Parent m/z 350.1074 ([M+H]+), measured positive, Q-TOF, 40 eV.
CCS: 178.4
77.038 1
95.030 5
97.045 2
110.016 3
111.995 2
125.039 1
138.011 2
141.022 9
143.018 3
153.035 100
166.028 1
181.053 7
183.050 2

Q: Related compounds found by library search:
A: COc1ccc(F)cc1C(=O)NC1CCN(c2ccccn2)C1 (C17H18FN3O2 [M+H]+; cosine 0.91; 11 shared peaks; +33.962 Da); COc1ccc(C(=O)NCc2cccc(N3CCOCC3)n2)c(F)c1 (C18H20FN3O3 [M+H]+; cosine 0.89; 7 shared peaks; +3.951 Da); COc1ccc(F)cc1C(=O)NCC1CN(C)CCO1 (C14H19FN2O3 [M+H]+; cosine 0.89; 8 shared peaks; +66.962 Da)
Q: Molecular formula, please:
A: C17H17ClFN3O2
Q: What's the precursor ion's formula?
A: C17H18ClFN3O2+
Q: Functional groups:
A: amide; methoxy; benzene ring; pyridine; pyrrolidine; aryl fluoride; aryl chloride
Q: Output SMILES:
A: COc1ccc(F)cc1C(=O)NC1CCN(c2ncccc2Cl)C1
Q: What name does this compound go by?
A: N-[1-(3-chloropyridin-2-yl)pyrrolidin-3-yl]-5-fluoro-2-methoxybenzamide
